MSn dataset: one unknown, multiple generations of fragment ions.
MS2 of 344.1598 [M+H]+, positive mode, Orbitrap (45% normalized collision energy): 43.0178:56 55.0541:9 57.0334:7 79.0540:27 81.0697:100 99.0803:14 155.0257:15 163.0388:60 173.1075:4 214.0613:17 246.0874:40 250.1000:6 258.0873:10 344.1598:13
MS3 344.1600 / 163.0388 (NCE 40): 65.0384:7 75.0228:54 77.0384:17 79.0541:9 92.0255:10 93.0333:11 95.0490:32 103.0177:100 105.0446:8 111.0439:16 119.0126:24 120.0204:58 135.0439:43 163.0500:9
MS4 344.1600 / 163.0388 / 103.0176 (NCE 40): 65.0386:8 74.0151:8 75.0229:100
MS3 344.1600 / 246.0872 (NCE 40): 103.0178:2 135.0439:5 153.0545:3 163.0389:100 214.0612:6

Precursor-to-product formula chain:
C18H22N3O4+, minus C9H15N3O gives C9H7O3+, minus C2H4O2 gives C7H3O+
C18H22N3O4+, minus C6H10O gives C12H12N3O3+
1. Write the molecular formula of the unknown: C18H21N3O4
2. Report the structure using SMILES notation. O=C(Nc1cnn(CC2CCCCO2)c1)c1ccc(C(=O)OC)cc1
